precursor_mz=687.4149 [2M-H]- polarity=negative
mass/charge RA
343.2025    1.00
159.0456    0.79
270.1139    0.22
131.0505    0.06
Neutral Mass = 344.2100
Formula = C20H28N2O3
Precursor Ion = C40H55N4O6-
Fragments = 343.2025 C20H27N2O3-; 270.1139 C16H16NO3-; 159.0456 C10H7O2-; 131.0505 C9H7O-
Rdbe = 8
Groups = amide, phenol, benzene ring, piperidine
Smiles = CC(C)N(C)C(=O)C1CCN(C(=O)C2CCc3cccc(O)c32)CC1
Instrument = Bruker timsTOF Pro 2
Collision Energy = 60 eV
Ccs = 255.1
